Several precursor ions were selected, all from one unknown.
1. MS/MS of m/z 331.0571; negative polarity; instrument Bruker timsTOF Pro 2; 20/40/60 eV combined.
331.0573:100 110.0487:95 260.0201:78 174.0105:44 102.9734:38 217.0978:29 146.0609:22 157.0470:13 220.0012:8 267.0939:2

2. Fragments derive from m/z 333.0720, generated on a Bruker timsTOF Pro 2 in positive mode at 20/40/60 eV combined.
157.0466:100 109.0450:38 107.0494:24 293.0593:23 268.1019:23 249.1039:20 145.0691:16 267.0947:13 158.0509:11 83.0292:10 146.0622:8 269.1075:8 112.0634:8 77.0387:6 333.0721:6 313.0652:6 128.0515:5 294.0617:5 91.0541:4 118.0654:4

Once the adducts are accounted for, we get 332.0644 from 331.0571 as [M-H]-, 332.0647 from 333.0720 as [M+H]+.
Write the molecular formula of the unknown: C13H14F2N2O4S. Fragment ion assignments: from the [M-H]- precursor, 174.0105 C5H6N2O3S-, 157.0470 C8H7F2O-, 110.0487 C5H6N2O-. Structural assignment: C(c1nnc(CC)o1)S(=O)(=O)Cc1cccc(OC(F)F)c1. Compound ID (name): 2-({[3-(difluoromethoxy)phenyl]methanesulfonyl}methyl)-5-ethyl-1,3,4-oxadiazole.
